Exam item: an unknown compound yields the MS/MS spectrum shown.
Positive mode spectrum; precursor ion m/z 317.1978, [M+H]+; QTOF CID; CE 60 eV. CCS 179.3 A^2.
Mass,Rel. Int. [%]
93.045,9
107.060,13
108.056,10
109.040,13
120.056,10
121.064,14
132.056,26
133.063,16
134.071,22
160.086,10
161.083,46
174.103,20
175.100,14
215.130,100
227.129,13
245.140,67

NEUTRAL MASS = 316.1899
PRECURSOR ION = C17H25N4O2+
FRAGMENTS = 245.140 C13H17N4O+, 227.129 C13H15N4+, 215.130 C12H15N4+, 174.103 C10H12N3+, 161.083 C8H9N4+, 134.071 C7H8N3+, 132.056 C7H6N3+, 121.064 C8H9O+
FORMULA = C17H24N4O2
RDBE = 8
GROUPS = alcohol, aniline nitrogen, piperidine, pyrimidine
NAME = 3-ethoxy-7-{2-methyl-7H-pyrrolo[2,3-d]pyrimidin-4-yl}-7-azaspiro[3.5]nonan-1-ol
SMILES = CCOC1CC(O)C12CCN(c1nc(C)nc3[nH]ccc13)CC2
